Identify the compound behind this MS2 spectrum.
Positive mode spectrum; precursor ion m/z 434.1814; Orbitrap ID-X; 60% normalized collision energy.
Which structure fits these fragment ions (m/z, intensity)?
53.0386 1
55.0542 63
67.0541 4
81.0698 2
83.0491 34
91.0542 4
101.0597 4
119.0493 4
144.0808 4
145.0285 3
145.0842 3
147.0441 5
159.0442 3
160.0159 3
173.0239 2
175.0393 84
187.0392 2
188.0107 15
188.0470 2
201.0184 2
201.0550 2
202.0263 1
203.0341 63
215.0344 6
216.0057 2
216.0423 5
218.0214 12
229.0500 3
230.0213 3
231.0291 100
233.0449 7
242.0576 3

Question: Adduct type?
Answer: [M+NH4]+
Question: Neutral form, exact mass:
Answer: 416.1471
Question: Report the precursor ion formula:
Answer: C22H28NO8+
Question: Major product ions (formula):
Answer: 231.0291 C12H7O5+; 203.0341 C11H7O4+; 175.0393 C10H7O3+
Question: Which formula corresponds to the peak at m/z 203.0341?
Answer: C11H7O4+
Question: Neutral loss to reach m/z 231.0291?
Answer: C10H21NO3
Question: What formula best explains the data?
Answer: C22H24O8
Question: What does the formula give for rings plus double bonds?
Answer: 11
Question: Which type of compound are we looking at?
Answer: Phenylpropanoids and polyketides > Coumarins and derivatives > Furanocoumarins
Question: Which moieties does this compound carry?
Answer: ester; alcohol; methoxy; benzene ring; furan
Question: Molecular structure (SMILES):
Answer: C(Oc1c2occc2c(OC)c2ccc(=O)oc12)C(OC(=O)C(C)=CC)C(C)(C)O
